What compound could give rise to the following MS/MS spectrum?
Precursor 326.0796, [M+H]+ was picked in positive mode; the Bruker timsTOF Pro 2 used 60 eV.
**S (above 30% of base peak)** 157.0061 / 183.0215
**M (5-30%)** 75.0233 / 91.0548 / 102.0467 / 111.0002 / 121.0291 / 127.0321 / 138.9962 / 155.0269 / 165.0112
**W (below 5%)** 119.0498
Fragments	183.0215 C9H8ClO2+; 165.0112 C9H6ClO+; 157.0061 C7H6ClO2+; 155.0269 C8H8ClO+; 138.9962 C7H4ClO+; 111.0002 C6H4Cl+; 91.0548 C7H7+; 75.0233 C6H3+
Formula	C15H16ClNO5
Rdbe	8
Smiles	O=C(O)CN(C(=O)Cc1cc(Cl)c2c(c1)OCCO2)C1CC1
